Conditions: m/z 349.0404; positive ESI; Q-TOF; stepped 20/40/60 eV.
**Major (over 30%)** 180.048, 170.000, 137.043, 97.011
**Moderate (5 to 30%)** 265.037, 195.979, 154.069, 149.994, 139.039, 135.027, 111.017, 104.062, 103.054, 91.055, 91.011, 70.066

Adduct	[M+H]+
Neutral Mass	348.0326
Precursor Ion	C12H12F3N4OS2+
Fragments	180.048 C9H10NOS+; 170.000 C3H3F3N3S+; 154.069 C8H12NS+; 97.011 C5H5S+; 70.066 C4H8N+
Diagnostic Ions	70.066 = pyrrolinium (proline/pyrrolidine immonium)
Formula	C12H11F3N4OS2
Rdbe	8
Groups	urea; pyrrolidine; thiophene; trifluoromethyl
Name	2-(thiophen-2-yl)-N-[5-(trifluoromethyl)-1,3,4-thiadiazol-2-yl]pyrrolidine-1-carboxamide
Smiles	O=C(Nc1nnc(C(F)(F)F)s1)N1CCCC1c1cccs1
